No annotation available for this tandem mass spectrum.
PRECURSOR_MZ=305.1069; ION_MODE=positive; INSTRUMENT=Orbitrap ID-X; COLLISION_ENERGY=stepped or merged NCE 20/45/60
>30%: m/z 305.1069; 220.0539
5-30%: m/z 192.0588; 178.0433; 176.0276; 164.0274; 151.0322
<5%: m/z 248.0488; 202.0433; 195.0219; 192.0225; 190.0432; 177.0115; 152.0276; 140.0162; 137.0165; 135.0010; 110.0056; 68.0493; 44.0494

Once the [M+H]+ adduct is accounted for, M = 305.1069 - 1.0073 = 304.0996 Da.
Tolerance 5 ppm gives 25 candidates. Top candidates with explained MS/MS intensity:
C14H16N4O2S +0.7 ppm, 100%
C13H18ClFN2O3 +2.1 ppm, 98%
C12H18FN2O4P +2.6 ppm, 98%
Final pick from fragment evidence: C14H16N4O2S, at +0.7 ppm, RDBE 9.
Breaking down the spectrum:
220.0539 C10H10N3OS+, loss of C4H7NO
192.0588 C9H10N3S+, loss of C5H7NO2
178.0433 C8H8N3S+, loss of C6H9NO2
176.0276 C8H6N3S+, loss of C6H11NO2
164.0274 C7H6N3S+, loss of C7H11NO2
Substructures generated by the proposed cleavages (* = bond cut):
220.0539 *C1CN(c2ncnc3sccc23)CCO1
192.0588 *CCN(C*)c1ncnc2sccc12
Conclusion: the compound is O=C(NC1CC1)C1CN(c2ncnc3sccc23)CCO1, formula C14H16N4O2S.
